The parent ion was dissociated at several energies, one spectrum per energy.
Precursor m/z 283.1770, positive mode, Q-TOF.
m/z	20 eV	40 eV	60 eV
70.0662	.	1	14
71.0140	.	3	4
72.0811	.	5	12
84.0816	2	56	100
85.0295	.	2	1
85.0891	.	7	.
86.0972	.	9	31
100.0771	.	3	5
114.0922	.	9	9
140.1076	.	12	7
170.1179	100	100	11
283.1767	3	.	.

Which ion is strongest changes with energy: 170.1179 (C9H16NO2+) at the low end, 84.0816 (C5H10N+) at the high end.
ADDUCT: [M+H]+
FRAGMENTS: 170.1179 C9H16NO2+; 140.1076 C8H14NO+; 86.0972 C5H12N+; 84.0816 C5H10N+; 72.0811 C4H10N+; 70.0662 C4H8N+
FORMULA: C13H22N4O3
SMILES: CC1CN(Cc2nc(N(C)C)no2)CC2(CCOC2)O1
